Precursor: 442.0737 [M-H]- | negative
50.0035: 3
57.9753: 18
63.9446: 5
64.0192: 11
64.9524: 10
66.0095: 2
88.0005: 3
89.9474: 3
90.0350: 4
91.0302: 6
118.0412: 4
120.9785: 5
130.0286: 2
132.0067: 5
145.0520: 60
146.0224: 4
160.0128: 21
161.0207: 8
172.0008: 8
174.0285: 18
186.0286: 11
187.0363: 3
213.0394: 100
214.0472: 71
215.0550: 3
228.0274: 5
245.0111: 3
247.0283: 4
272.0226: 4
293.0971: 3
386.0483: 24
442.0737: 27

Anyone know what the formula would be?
C16H16F3N7OS2
Exercise: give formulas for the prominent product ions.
386.0483 C13H11F3N7S2-; 213.0394 C8H4F3N4-; 186.0286 C7H3F3N3-; 145.0520 C7H5N4-; 64.0192 C4H2N-
2D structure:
CCC(=O)N(c1nnc(Sc2nn3c(C(F)(F)F)nnc3c(C)c2C)s1)C1CC1
MS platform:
Orbitrap ID-X, MSn scans merged into one pseudo-MS2
Energy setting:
stepped or merged NCE 20/30/40/60
